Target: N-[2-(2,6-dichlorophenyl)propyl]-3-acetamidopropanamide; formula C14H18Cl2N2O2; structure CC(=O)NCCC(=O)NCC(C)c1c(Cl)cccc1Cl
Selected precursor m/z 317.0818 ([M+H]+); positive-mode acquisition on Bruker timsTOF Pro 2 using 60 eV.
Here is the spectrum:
Weak (below 5%): 89.0391 | Medium (5-30%): 72.0446 [C3H6NO+],122.9998 [C7H4Cl+] | Strong (above 30% of base peak): 158.9768 [C7H5Cl2+]
CCS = 169.5
